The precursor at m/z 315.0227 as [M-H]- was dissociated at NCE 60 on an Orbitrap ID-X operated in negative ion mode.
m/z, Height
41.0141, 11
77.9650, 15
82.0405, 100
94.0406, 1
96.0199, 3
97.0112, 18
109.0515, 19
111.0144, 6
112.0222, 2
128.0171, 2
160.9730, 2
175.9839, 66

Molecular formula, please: C10H12N4O4S2
Report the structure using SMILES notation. Cc1cc(S(=O)(=O)NCCc2ncn[nH]2)sc1C(=O)O
